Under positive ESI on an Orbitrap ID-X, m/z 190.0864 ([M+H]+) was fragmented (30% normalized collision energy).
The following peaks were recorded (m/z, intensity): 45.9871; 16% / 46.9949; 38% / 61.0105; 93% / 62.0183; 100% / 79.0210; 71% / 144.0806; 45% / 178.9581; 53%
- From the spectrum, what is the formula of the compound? C11H11NO2
- Which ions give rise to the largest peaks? 144.0806 C10H10N+
- Substructures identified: carboxylic acid, primary amine, benzene ring, alkyne
- Tentative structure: C#Cc1ccc(CC(N)C(=O)O)cc1
